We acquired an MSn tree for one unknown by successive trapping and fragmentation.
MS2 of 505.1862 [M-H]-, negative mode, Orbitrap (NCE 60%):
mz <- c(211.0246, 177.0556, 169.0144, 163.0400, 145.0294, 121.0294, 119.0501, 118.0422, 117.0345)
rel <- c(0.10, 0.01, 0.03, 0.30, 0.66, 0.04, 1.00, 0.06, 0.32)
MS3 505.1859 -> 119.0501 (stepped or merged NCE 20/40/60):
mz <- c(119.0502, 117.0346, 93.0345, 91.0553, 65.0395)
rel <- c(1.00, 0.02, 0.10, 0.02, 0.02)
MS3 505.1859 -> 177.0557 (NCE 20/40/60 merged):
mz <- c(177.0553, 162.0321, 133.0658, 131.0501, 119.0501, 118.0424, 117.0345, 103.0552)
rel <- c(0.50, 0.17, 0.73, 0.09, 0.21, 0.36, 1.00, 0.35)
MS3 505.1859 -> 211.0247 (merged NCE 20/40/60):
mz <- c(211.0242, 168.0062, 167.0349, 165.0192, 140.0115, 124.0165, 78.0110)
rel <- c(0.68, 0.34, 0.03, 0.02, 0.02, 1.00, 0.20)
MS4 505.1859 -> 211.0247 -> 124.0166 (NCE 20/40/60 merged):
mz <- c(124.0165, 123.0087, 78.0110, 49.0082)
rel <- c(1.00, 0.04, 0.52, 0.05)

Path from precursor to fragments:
C29H29O8- -(C21H22O7)-> C8H7O-
C29H29O8- -(C19H20O5)-> C10H9O3-
Q: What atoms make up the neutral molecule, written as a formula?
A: C29H30O8
Q: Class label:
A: Furanoid lignans / Tetrahydrofuran lignans
Q: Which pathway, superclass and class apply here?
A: Shikimates and Phenylpropanoids / Lignans / Furanoid lignans
Q: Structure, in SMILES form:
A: COc1cc(CC2COC(c3ccc(O)c(OC)c3)C2COC(=O)C=Cc2ccc(O)cc2)ccc1O
Q: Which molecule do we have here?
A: Lariciresinol p-coumarate
Q: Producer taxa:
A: Larix gmelinii
